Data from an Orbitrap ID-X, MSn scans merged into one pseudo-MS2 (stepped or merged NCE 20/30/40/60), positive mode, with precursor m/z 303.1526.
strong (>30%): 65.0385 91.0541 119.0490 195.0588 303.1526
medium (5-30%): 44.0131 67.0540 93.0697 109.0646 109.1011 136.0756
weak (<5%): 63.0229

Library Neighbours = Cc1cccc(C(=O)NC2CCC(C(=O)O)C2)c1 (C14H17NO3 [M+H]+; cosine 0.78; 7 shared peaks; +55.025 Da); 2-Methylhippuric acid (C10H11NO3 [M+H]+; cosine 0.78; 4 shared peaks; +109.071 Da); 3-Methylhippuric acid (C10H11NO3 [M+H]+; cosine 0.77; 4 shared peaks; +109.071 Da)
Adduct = [M+H]+
Candidate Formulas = C17H22N2OS (+0.1 ppm), C9H18N8O4 (+0.7 ppm), C7H20F2N8OS (+1.5 ppm), C12H17F3N6 (-4.5 ppm); 14 CHNOPSFCl formulas within 5 ppm
Formula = C17H22N2OS
Fragments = 119.0490 C8H7O+; 91.0541 C7H7+; 65.0385 C5H5+
Smiles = Cc1ccccc1C(=O)NC(=S)NCCC1=CCCCC1
